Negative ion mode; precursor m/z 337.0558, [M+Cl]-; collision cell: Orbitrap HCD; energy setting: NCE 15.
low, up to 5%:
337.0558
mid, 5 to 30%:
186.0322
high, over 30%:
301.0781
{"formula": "C13H19ClN2O2S", "fragments": "301.0781 C13H18ClN2O2S-; 186.0322 C8H9ClNO2-", "smiles": "COc1cc(NC(=S)NCC(C)C)c(OC)cc1Cl", "name": "1-(4-chloro-2,5-dimethoxyphenyl)-3-(2-methylpropyl)thiourea"}
